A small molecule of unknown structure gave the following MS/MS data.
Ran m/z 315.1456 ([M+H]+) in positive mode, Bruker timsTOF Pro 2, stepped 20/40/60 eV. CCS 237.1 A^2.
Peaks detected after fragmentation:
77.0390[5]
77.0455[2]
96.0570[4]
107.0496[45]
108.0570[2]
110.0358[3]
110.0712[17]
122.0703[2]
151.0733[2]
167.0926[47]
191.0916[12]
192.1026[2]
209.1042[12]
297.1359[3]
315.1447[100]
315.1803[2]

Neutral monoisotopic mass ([M+H]+): 315.1456 - 1.0073 = 314.1383 Da
Got 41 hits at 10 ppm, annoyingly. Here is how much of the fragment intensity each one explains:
C9H18N10OS -0.8 ppm, 100%
C16H18N4O3 +1.4 ppm, 100%
C13H19FN4O4 -2.3 ppm, 100%
Coverage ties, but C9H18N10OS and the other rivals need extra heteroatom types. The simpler C16H18N4O3 is right (+1.4 ppm; RDBE 10).
What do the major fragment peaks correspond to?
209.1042 C9H13N4O2+, loss of C7H6O
191.0916 C9H11N4O+, loss of C7H8O2
167.0926 C7H11N4O+, loss of C9H8O2
110.0712 C5H8N3+, loss of C11H11NO3
107.0496 C7H7O+, loss of C9H12N4O2; hydroxybenzyl
Cleaved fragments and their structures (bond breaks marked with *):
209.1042 *CC(=O)Nc1cc2n(n1)CCN(C)C2=O
167.0926 *Nc1cc2n(n1)CCN(C)C2=O
107.0496 *Cc1ccc(O)cc1
Everything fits CN1CCn2nc(NC(=O)CCc3ccc(O)cc3)cc2C1=O, a C16H18N4O3 molecule.
